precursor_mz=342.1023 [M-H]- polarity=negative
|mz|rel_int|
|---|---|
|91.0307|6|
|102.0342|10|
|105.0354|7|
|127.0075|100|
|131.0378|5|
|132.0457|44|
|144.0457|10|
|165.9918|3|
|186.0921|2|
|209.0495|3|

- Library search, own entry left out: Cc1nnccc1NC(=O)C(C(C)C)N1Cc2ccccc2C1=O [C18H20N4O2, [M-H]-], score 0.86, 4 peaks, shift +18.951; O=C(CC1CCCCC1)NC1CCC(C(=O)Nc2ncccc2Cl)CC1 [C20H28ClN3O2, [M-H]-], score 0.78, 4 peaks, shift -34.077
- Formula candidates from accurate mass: C18H18ClN3O2 (+2.4 ppm), C14H11F2N9 (-2.8 ppm), C23H18ClN (-9.3 ppm); 68 CHNOPSFCl formulas within 10 ppm
- MolecularFormula: C18H18ClN3O2
- PRECURSOR_FORMULA: C18H17ClN3O2-
- Key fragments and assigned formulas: 144.0457 C9H6NO-; 132.0457 C8H6NO-; 127.0075 C5H4ClN2-; 105.0354 C7H5O-; 102.0342 C7H4N-
- What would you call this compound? (2R)-N-(5-chloropyridin-3-yl)-3-methyl-2-(1-oxo-2,3-dihydro-1H-isoindol-2-yl)butanamide
- What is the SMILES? CC(C)C(C(=O)Nc1cncc(Cl)c1)N1Cc2ccccc2C1=O
- Instrument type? Bruker timsTOF Pro 2
- Energy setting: 60 eV
- Collision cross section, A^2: 185.2
